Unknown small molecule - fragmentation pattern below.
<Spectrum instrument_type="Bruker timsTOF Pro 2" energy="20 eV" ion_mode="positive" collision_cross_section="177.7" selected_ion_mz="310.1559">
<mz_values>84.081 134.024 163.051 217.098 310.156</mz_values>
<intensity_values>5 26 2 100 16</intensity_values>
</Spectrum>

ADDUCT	[M+H]+
FORMULA	C18H19N3O2
NAME	5-methyl-4-[3-(phenylamino)piperidine-1-carbonyl]furan-2-carbonitrile
SMILES	c1c(C#N)oc(C)c1C(=O)N1CCCC(Nc2ccccc2)C1
